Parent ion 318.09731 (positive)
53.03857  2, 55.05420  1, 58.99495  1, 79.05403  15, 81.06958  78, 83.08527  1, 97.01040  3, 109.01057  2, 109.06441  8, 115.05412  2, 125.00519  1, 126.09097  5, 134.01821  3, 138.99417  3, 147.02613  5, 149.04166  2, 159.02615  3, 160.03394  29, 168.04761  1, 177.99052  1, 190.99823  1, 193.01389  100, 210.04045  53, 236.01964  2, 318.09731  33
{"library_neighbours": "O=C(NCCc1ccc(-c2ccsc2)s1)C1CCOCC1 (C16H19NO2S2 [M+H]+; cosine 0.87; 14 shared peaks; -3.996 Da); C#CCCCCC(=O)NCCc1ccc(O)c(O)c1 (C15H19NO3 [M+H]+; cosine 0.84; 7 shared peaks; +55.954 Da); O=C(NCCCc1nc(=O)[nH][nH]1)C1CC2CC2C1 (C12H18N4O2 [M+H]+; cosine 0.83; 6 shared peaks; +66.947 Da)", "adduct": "[M+H]+", "neutral_mass": "317.0908", "formula": "C17H19NOS2", "precursor_ion": "C17H20NOS2+", "smiles": "O=C(NCCc1ccc(-c2cccs2)s1)C1CC=CCC1", "instrument": "Orbitrap ID-X", "collision_energy": "merged NCE 20/30/60"}
